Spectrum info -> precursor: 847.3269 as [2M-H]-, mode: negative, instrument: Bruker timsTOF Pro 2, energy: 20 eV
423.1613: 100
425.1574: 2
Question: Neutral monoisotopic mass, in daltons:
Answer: 424.1668
Question: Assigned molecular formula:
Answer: C20H28N2O6S
Question: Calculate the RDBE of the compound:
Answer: 8
